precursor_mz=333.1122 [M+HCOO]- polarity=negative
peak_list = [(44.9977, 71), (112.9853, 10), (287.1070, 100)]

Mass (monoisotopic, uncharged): 288.1142. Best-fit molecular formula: C15H17ClN4. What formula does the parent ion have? C16H18ClN4O2-. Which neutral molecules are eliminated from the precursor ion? CH2O2 (formic acid from the adduct) to 287.1070. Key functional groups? aniline nitrogen; benzene ring; pyrrolidine; pyrimidine; aryl chloride. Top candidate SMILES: Cc1nccc(NC2CCN(c3ccc(Cl)cc3)C2)n1. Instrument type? Orbitrap ID-X. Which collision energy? NCE 20%.
